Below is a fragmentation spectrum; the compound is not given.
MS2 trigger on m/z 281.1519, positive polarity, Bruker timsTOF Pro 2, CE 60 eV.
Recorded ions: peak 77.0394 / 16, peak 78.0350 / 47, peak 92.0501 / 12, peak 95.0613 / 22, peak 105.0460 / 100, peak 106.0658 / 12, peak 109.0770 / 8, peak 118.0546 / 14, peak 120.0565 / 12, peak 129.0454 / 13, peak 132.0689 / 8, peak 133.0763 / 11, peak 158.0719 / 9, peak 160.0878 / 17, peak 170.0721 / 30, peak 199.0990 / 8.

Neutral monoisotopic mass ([M+H]+): 281.1519 - 1.0073 = 280.1446 Da
A 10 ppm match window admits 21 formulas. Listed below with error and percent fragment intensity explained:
C12H17FN6O -0.6 ppm, 89%
C14H21ClN4 -3.0 ppm, 82%
C15H16N6 +3.5 ppm, 96%
C14H20N2O4 +8.3 ppm, 77%
C12H20N6S -8.5 ppm, 85%
Final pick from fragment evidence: C15H16N6, at +3.5 ppm, RDBE 11.
Proposed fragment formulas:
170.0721 C10H8N3+, loss of C5H9N3
158.0719 C9H8N3+, loss of C6H9N3
95.0613 C5H7N2+, loss of C10H10N4
78.0350 C5H4N+, loss of C10H13N5
Fragment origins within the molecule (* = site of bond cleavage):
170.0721 *c1cc(C)nc(-c2ccccn2)n1
158.0719 *c1cc(*)nc(-c2ccccn2)n1
95.0613 *c1cnn(C)c1C
78.0350 *c1ccccn1
Annotation: c1c(C)nc(-c2ccccn2)nc1Nc1cnn(C)c1C, C15H16N6
Positional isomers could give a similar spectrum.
